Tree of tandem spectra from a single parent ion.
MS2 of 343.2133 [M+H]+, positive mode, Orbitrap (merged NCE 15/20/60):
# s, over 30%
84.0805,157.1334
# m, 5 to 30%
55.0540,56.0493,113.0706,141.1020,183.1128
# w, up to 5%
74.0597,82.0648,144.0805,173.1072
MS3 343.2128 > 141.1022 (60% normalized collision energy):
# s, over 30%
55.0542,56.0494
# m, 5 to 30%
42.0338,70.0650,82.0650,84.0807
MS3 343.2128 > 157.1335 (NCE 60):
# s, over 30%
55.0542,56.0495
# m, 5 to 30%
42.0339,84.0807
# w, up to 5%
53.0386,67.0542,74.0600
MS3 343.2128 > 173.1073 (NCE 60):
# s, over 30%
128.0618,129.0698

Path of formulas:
C19H27N4O2+ -(C12H14N2O)-> C7H13N2O+
C19H27N4O2+ -(C11H10N2O)-> C8H17N2O+
Q: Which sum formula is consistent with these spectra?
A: C19H26N4O2
Q: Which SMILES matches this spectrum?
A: CC(=O)N(C)C1CCN(C(=O)NCCc2cccc3[nH]ccc23)CC1
